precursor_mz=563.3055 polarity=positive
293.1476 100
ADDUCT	[2M+Na]+
FORMULA	C13H22N2O4
PRECURSOR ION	C26H44N4NaO8+
FRAGMENTS	293.1476 C13H22N2NaO4+
INSTRUMENT	Bruker timsTOF Pro 2
COLLISION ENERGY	40 eV
CCS	235.3
